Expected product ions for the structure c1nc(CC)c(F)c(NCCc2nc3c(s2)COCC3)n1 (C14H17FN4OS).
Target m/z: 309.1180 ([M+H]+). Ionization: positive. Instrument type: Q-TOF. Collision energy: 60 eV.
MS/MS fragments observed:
Less abundant, 5-30%: m/z 85.0328, 100.0560, 126.0381, 127.0623, 138.0377
Abundant, 30-100%: m/z 112.0435, 139.0544, 154.0778
Ion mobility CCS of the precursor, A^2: 174.8
